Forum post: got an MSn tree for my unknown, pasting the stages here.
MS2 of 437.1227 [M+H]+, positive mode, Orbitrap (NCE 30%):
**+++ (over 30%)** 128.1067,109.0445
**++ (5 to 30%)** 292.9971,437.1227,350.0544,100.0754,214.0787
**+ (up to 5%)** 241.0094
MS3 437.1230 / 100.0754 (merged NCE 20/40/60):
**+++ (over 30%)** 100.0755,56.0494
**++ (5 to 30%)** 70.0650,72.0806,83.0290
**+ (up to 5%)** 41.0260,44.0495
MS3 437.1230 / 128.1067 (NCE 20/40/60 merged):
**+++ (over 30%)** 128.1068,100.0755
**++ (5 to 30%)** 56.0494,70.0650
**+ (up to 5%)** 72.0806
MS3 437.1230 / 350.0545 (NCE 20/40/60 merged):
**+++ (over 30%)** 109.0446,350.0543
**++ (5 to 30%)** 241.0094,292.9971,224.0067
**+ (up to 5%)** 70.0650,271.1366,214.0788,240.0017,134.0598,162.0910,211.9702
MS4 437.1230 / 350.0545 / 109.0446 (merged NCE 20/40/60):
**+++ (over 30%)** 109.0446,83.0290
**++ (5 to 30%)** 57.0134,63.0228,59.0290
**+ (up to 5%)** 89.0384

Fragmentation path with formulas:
C21H27BrFN2O2+, minus C16H17BrFNO gives C5H10NO+
C21H27BrFN2O2+, minus C14H13BrFNO gives C7H14NO+
C21H27BrFN2O2+, minus C4H9NO gives C17H18BrFNO+, minus C10H12BrNO gives C7H6F+
1. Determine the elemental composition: C21H26BrFN2O2
2. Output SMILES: Fc1ccccc1COc1ccc(Br)cc1CNCCCN1CCOCC1
